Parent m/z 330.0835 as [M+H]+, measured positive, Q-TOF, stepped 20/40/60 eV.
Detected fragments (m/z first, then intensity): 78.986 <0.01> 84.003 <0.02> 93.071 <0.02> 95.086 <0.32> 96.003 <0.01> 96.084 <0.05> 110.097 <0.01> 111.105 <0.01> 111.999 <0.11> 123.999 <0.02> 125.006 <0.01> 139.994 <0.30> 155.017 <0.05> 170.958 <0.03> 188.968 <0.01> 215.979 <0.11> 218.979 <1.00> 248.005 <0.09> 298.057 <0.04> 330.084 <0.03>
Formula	C14H19NO4S2
Fragments	298.057 C13H16NO3S2+, 248.005 C8H10NO4S2+, 218.979 C7H7O4S2+, 215.979 C7H6NO3S2+, 155.017 C7H7O2S+, 139.994 C6H4O2S+, 111.999 C5H4OS+, 95.086 C7H11+
Smiles	COC(=O)c1scc(C)c1S(=O)(=O)N1CC2C(C1)C2(C)C
